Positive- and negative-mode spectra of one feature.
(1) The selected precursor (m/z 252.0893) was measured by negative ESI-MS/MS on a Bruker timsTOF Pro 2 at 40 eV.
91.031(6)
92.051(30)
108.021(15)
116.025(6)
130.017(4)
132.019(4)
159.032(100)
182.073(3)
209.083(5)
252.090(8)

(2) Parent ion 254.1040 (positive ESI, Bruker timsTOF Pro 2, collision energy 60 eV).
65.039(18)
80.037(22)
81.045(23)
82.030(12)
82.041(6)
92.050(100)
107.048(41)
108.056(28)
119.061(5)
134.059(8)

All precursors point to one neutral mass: 253.0966 from 252.0893 as [M-H]-; 253.0967 from 254.1040 as [M+H]+.
- Formula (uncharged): C13H11N5O
- Assigned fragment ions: from the [M-H]- precursor, 159.032 C7H3N4O-; 116.025 C6H2N3-; 92.051 C6H6N-; 91.031 C5H3N2-
- Elucidated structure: Cc1cncc(C(=O)Nc2ccc3nncn3c2)c1
